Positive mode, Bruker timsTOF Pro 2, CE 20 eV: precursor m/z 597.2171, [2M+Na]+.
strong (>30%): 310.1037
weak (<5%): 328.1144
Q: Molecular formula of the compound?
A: C14H16F3NO2
Q: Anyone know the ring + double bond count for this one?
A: 6
